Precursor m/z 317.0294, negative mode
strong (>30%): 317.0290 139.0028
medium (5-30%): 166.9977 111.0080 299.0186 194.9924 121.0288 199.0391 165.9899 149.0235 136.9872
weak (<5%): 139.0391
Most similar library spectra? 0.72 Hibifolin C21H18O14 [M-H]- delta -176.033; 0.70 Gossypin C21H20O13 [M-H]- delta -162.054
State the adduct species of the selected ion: [M-H]-
What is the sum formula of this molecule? C15H10O8
Which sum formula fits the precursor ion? C15H9O8-
Which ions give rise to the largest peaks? 299.0186 C15H7O7-; 149.0235 C8H5O3-
In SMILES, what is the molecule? O=c1c(O)c(-c2ccc(O)c(O)c2)oc2c(O)c(O)cc(O)c12
Proper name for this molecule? Gossypetin
Organism(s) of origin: Haldina cordifolia, Rhodiola rosea, Millettia zechiana and others
Instrument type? Orbitrap ID-X
Collision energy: stepped or merged NCE 20/45/60
